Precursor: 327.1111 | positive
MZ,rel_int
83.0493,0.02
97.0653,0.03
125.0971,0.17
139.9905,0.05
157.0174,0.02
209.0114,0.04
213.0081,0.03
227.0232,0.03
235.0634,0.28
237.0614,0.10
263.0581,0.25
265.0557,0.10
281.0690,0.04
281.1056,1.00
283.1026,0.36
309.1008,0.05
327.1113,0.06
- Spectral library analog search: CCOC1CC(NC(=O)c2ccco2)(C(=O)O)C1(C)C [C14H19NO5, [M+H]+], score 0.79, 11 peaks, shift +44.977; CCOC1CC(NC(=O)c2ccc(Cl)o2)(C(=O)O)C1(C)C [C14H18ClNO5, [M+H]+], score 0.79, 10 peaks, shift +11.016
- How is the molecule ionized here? [M+H]+
- Formula: C15H19ClN2O4
- Assigned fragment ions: 281.1056 C14H18ClN2O2+; 263.0581 C13H12ClN2O2+; 235.0634 C12H12ClN2O+; 139.9905 C6H3ClNO+; 125.0971 C8H13O+
- So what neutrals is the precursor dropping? CH2O2 (formic acid (or H2O + CO)) to 281.1056
- Anyone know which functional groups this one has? carboxylic acid; amide; pyridine; aryl chloride
- Any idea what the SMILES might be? c1cc(Cl)cnc1C(=O)NC1(C(=O)O)CC(OCC)C1(C)C
- Instrument: Bruker timsTOF Pro 2
- CE: 20 eV
- CCS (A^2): 171.9
